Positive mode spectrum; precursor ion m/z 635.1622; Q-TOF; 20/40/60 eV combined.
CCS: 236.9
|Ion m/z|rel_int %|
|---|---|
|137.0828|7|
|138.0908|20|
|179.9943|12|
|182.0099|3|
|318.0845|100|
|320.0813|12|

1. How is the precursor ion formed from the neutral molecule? [2M+H]+
2. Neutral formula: C14H15N5S2
3. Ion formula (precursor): C28H31N10S4+
4. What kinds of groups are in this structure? tertiary amine, thiophene, thiazole
5. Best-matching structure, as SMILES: Cc1nnc2n1CCN(Cc1csc(-c3ccsc3)n1)C2
6. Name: 4-({3-methyl-5H,6H,7H,8H-[1,2,4]triazolo[4,3-a]pyrazin-7-yl}methyl)-2-(thiophen-3-yl)-1,3-thiazole
